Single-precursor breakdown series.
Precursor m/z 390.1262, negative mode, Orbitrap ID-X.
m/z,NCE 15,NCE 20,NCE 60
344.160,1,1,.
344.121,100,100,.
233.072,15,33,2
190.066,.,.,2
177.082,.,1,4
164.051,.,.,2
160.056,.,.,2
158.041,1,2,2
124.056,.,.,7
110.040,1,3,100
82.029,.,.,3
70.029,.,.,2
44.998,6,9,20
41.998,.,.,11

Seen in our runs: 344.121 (C18H16F2N3O2-) tops the low-energy scan, 110.040 (C6H5FN-) tops the high-energy scan.
{"adduct": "[M+HCOO]-", "formula": "C18H17F2N3O2", "smiles": "Cc1cc(N2CCC(NC(=O)Nc3ccc(F)cc3)C2=O)ccc1F", "name": "3-[1-(4-FLUORO-3-METHYLPHENYL)-2-OXOPYRROLIDIN-3-YL]-1-(4-FLUOROPHENYL)UREA"}
